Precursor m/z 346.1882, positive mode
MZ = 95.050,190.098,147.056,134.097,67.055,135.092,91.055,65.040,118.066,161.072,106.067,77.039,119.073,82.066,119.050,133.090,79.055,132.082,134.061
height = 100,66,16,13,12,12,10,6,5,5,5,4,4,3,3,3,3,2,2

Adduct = [M+H]+
Formula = C17H23N5O3
Precursor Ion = C17H24N5O3+
Smiles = CC(NC(=O)CN1CCCC(c2cc(C(N)=O)[nH]n2)C1)c1ccco1
Instrument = Bruker timsTOF Pro 2
Collision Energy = 60 eV
Ccs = 190.9
